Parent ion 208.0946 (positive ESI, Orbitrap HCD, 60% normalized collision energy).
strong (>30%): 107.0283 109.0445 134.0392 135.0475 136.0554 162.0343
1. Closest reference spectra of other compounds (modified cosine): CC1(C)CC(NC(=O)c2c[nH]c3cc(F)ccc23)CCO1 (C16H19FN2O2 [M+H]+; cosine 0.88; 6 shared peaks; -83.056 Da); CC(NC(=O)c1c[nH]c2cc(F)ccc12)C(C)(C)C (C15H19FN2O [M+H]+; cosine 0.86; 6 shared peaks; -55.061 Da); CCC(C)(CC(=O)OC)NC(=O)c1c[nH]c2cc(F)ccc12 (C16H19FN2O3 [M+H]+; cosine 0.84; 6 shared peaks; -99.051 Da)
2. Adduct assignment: [M+Na]+
3. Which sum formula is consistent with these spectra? C9H15NO3
